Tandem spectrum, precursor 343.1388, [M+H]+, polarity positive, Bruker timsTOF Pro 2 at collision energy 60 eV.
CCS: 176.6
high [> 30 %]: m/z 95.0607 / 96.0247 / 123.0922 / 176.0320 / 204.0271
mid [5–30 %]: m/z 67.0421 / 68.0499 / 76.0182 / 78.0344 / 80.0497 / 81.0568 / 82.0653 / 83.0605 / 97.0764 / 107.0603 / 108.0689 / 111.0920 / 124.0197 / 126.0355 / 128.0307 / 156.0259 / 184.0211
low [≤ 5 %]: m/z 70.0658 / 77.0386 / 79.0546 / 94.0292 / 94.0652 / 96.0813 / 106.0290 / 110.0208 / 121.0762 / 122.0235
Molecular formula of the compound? C15H17F3N4O2. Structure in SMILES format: CCc1nn(C)cc1CNC(=O)c1cccnc1OCC(F)(F)F.
